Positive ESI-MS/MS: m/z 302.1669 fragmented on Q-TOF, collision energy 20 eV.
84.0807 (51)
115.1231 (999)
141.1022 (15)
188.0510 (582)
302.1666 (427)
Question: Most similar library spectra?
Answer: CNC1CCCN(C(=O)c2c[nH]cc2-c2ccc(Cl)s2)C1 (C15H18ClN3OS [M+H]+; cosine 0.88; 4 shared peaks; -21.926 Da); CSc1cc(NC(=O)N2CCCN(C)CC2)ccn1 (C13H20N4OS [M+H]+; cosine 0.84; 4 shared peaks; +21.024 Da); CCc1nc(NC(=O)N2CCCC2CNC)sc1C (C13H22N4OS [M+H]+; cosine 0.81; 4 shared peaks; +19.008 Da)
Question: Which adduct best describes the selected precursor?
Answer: [M+H]+
Question: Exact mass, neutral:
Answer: 301.1590
Question: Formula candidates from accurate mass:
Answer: C17H20FN3O (+1.9 ppm), C12H26F2NO3P (-7.3 ppm), C13H26ClF2NO2 (-7.9 ppm), C11H25ClFN3O3 (+9.2 ppm), C10H25FN3O4P (+9.8 ppm); 21 CHNOPSFCl formulas within 10 ppm
Question: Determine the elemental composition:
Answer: C17H20FN3O
Question: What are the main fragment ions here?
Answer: 188.0510 C11H7FNO+, 115.1231 C6H15N2+, 84.0807 C5H10N+
Question: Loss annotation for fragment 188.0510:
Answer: C6H14N2
Question: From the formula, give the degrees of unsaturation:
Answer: 9
Question: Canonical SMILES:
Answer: C(NC)C1CCN(C(=O)c2c[nH]cc2-c2ccc(F)cc2)C1
